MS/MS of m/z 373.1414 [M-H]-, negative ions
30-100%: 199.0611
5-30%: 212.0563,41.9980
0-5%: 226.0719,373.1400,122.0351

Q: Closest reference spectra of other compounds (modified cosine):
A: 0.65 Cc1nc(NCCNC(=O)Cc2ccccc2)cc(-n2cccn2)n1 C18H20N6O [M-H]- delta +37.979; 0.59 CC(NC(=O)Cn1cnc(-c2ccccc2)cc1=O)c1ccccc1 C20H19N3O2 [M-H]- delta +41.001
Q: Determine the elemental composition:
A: C20H18N6O2
Q: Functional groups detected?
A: amide, benzene ring, pyridine, imidazole
Q: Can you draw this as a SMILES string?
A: C(=O)(Cn1cnc(-c2noc(-c3ccncc3)n2)c1)Nc1cc(C)ccc1C
Q: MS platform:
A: Orbitrap ID-X
Q: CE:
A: NCE 30%
